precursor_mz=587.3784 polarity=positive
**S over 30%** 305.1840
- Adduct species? [2M+Na]+
- Proposed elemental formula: C15H26N2O3
- Product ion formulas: 305.1840 C15H26N2NaO3+
- Instrument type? Bruker timsTOF Pro 2
- CE: stepped 20/40/60 eV
- Collision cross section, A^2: 249.3
